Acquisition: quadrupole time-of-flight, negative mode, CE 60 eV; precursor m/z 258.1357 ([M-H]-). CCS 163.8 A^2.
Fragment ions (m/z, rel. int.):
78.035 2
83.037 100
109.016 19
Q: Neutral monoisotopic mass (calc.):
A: 259.1433
Q: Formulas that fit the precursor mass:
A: C13H25NS2 (+0.5 ppm), C13H17N5O (-1.3 ppm), C12H21NO5 (+3.9 ppm), C12H22ClN3O (-8.3 ppm); 8 CHNOPSFCl formulas within 10 ppm
Q: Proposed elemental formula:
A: C13H17N5O
Q: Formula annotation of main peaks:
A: 109.016 C3HN4O-; 83.037 C2H3N4-
Q: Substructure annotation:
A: amide; pyridine
Q: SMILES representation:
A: CC(C)n1ncnc1NC(=O)CCc1ccncc1
